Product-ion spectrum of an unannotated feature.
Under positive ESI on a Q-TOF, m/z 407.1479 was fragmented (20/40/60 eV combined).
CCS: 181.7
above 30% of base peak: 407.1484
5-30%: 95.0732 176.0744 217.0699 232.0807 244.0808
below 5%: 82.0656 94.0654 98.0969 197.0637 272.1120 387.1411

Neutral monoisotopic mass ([M+H]+): 407.1479 - 1.0073 = 406.1406 Da
Formula: C15H21F3N6O2S, +1.8 ppm, RDBE 7 (one of 174 candidates at 10 ppm).
Consistent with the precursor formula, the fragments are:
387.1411 C15H21F2N6O2S+, loss of hydrogen fluoride (FH)
244.0808 C9H9F3N5+, loss of C6H13NO2S
232.0807 C8H9F3N5+, loss of C7H13NO2S
217.0699 C8H8F3N4+, loss of C7H14N2O2S
94.0654 C6H8N+, loss of C9H14F3N5O2S
82.0656 C5H8N+, loss of C10H14F3N5O2S
So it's C1(CNc2nn3c(C(F)(F)F)nnc3c(C)c2C)CCN(S(C)(=O)=O)CC1, which fits C15H21F3N6O2S.
